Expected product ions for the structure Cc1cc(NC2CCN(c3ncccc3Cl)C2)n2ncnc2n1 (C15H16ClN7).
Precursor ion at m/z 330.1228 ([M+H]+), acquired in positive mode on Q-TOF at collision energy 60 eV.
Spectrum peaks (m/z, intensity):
76.0185|11(C5H2N+) 109.0507|14 111.9951|100(C5H3ClN+) 117.0578|7(C8H7N+) 129.0211|7(C5H6ClN2+) 130.0527|7(C8H6N2+) 131.0605|8(C8H7N2+) 139.0064|9(C6H4ClN2+) 141.0217|9(C6H6ClN2+) 145.0769|12(C9H9N2+) 150.0780|6(C6H8N5+) 153.0221|28(C7H6ClN2+) 165.0215|14(C8H6ClN2+) 166.0293|42(C8H7ClN2+) 179.0374|7(C9H8ClN2+) 181.0527|16(C9H10ClN2+)
CCS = 174.3
